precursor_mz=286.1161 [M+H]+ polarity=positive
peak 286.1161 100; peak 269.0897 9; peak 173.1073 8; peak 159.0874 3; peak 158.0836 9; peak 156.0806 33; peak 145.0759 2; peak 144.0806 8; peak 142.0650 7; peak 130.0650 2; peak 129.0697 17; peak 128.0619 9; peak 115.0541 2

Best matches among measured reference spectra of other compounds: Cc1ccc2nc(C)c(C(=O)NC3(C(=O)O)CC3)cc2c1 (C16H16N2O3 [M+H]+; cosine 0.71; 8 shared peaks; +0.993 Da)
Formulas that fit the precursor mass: C13H14F3N3O (-0.3 ppm), C12H25Cl2NS (+1.2 ppm), C8H12FN9O2 (-3.4 ppm), C16H13F2N3 (+3.8 ppm); 14 CHNOPSFCl formulas within 5 ppm
What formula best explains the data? C13H14F3N3O
Which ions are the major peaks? 269.0897 C13H12F3N2O+; 173.1073 C11H13N2+; 158.0836 C10H10N2+; 156.0806 C11H10N+; 144.0806 C10H10N+; 142.0650 C10H8N+; 129.0697 C10H9+
Proposed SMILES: Nc1cc2c(cc1N)C1CC2CN(C(=O)C(F)(F)F)C1
Instrument: Orbitrap ID-X, MSn scans merged into one pseudo-MS2
Collision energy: merged NCE 15/20/40/45/60
